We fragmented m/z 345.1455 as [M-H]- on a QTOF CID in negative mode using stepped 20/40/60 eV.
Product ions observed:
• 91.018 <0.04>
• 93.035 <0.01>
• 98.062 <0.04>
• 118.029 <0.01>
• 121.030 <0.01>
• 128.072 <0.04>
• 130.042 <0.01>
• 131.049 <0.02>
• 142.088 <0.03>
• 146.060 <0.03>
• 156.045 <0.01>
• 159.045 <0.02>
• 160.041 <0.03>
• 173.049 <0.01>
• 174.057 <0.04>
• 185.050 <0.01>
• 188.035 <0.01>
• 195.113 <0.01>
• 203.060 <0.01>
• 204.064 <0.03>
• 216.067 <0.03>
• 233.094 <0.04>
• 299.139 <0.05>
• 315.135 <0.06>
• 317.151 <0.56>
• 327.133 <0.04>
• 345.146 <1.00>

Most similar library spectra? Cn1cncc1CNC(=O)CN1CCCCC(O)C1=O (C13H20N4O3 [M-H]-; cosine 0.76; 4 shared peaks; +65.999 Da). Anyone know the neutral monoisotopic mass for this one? 346.1529. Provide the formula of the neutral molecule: C18H22N2O5. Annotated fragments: 327.133 C18H19N2O4-; 317.151 C17H21N2O4-; 315.135 C17H19N2O4-; 299.139 C17H19N2O3-; 233.094 C12H13N2O3-; 174.057 C10H8NO2-; 128.072 C6H10NO2-; 91.018 C6H3O-. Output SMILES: O=C(CN1CCCCC(O)C1=O)NC1(c2ccc3c(c2)OCO3)CC1. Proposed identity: N-[1-(1,3-dioxaindan-5-yl)cyclopropyl]-2-(3-hydroxy-2-oxoazepan-1-yl)acetamide.
